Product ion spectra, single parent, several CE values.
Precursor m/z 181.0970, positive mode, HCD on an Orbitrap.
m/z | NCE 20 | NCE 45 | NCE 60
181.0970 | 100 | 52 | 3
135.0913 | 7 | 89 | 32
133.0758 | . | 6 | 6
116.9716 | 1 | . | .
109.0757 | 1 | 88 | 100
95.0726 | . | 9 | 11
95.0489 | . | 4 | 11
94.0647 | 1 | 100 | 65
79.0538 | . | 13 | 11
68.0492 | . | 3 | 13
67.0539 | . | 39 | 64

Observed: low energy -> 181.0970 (C9H13N2O2+) base peak; high energy -> 109.0757 (C6H9N2+) base peak.
Q: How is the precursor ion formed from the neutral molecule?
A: [M+H]+
Q: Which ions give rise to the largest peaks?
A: 135.0913 C8H11N2+, 109.0757 C6H9N2+, 94.0647 C6H8N+, 67.0539 C5H7+
Q: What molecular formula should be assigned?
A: C9H12N2O2
Q: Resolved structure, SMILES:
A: Cc1nc2c([nH]1)CC(C(=O)O)CC2
